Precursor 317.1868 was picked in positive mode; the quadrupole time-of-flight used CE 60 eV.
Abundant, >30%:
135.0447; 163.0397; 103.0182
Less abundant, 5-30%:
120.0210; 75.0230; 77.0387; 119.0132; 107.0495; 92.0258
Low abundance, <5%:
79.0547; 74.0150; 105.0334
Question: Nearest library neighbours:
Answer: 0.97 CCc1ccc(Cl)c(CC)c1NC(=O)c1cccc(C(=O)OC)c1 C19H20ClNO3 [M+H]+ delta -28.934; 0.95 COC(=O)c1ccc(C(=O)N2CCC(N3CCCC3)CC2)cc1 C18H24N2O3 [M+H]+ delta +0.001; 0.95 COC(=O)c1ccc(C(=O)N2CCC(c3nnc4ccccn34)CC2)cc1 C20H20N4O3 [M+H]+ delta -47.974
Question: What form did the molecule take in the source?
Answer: [M+H]+
Question: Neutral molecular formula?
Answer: C18H24N2O3
Question: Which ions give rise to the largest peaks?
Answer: 163.0397 C9H7O3+; 135.0447 C8H7O2+; 120.0210 C7H4O2+; 103.0182 C7H3O+; 75.0230 C6H3+
Question: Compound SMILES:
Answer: C(=O)(c1cccc(C(=O)OC)c1)N1CCC(N2CCCC2)CC1
